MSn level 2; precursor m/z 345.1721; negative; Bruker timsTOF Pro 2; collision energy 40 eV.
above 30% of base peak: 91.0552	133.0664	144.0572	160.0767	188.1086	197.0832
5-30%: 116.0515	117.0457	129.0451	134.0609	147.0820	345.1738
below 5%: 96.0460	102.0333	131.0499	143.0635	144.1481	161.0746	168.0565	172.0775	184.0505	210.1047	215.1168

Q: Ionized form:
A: [M-H]-
Q: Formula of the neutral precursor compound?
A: C21H22N4O
Q: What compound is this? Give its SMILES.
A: Cc1ccccc1C(=O)NC1CCN(c2cnc3ccccc3n2)CC1
